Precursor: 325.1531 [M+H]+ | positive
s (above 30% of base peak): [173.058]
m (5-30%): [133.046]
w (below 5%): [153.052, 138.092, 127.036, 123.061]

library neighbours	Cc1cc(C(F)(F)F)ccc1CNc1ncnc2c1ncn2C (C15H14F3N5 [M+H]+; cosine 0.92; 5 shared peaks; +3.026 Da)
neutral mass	324.1449
formula	C17H19F3N2O
smiles	Cc1cc(C(F)(F)F)ccc1CNCc1noc2c1CCCC2
instrument	Bruker timsTOF Pro 2
collision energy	40 eV
ccs	179.4
